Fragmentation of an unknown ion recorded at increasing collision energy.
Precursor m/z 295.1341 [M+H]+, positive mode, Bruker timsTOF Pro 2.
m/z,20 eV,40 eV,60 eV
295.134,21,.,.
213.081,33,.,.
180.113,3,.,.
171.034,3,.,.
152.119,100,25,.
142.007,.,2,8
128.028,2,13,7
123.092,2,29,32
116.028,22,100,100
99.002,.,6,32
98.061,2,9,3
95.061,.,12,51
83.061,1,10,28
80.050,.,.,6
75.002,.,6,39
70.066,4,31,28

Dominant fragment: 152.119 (C8H14N3+) at low energy, 116.028 (C3H6N3S+) at high energy.
Question: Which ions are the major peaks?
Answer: 213.081 C8H13N4OS+, 152.119 C8H14N3+, 128.028 C4H6N3S+, 123.092 C7H11N2+, 116.028 C3H6N3S+, 99.002 C3H3N2S+, 95.061 C5H7N2+, 83.061 C4H7N2+
Question: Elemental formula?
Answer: C12H18N6OS
Question: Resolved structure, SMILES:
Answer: Cc1cnn(CC(C)NCC(=O)Nc2nnc(C)s2)c1
